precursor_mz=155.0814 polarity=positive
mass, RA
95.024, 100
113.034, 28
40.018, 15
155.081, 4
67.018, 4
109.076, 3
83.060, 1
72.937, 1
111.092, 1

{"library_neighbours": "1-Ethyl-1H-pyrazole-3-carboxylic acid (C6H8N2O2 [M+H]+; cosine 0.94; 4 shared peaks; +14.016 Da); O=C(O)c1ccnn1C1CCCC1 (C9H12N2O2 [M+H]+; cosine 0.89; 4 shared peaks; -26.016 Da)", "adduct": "[M+H]+", "neutral_mass": "154.0742", "formula": "C7H10N2O2", "neutral_losses": "C3H6 (propene) to 113.034", "groups": "carboxylic acid; pyrazole", "smiles": "c1cnn(C(C)C)c1C(=O)O", "instrument": "Orbitrap ID-X, MSn scans merged into one pseudo-MS2", "collision_energy": "stepped or merged NCE 15/20/30/40/60"}
